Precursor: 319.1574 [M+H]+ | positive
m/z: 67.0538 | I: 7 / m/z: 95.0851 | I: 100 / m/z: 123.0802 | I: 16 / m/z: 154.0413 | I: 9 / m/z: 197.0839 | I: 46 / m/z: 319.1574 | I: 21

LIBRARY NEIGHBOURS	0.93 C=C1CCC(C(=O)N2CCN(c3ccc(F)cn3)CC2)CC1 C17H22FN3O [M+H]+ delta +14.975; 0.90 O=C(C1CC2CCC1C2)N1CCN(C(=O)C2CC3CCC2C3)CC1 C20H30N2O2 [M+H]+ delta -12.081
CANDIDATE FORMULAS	C18H23ClN2O (+0.7 ppm), C14H24FN2O3P (-2.3 ppm), C12H24F2O7 (+3.5 ppm); 18 CHNOPSFCl formulas within 5 ppm
FORMULA	C18H23ClN2O
FRAGMENTS	197.0839 C10H14ClN2+, 154.0413 C8H9ClN+, 123.0802 C8H11O+, 95.0851 C7H11+, 67.0538 C5H7+
RDBE	8
NAME	1-(bicyclo[2.2.1]hept-2-ylcarbonyl)-4-(3-chlorophenyl)piperazine
SMILES	O=C(C1CC2CCC1C2)N1CCN(c2cccc(Cl)c2)CC1
INSTRUMENT	Orbitrap ID-X
COLLISION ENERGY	stepped or merged NCE 20/30/60
